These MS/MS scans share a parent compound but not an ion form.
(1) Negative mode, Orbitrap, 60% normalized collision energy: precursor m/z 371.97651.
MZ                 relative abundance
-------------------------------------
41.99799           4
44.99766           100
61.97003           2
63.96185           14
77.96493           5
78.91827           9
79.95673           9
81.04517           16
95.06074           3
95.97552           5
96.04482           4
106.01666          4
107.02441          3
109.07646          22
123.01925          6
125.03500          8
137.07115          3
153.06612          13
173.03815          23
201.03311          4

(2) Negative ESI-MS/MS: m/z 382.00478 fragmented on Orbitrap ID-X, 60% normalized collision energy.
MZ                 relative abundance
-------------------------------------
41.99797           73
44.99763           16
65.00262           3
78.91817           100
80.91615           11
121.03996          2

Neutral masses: 337.0071 from 371.97651 as [M+Cl]-; 337.0066 from 382.00478 as [M+HCOO]-.
1. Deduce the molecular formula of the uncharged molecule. C13H12BrN3O3
2. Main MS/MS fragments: from the [M+HCOO]- precursor, 65.00262 C4HO-, 41.99797 CNO-
3. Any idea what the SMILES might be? C(CNC(=O)c1cccnc1)NC(=O)c1ccc(Br)o1
